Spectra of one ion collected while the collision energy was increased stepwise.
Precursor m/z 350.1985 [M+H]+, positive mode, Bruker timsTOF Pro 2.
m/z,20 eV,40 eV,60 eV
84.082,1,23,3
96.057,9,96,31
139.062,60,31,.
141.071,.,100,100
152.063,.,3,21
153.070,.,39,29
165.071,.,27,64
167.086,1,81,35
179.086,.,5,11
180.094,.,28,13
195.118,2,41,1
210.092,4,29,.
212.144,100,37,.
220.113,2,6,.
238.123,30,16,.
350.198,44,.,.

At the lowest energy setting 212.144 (C15H18N+) is the base peak; at the highest, 141.071 (C11H9+) is.
Fragment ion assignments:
238.123 C16H16NO+, 212.144 C15H18N+, 210.092 C14H12NO+, 195.118 C15H15+, 180.094 C14H12+, 179.086 C14H11+, 167.086 C13H11+, 165.071 C13H9+
Molecular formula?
C20H23N5O
Proposed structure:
Cn1cnc(CNC(=O)N2CCC(c3cccc4ccccc34)CC2)n1
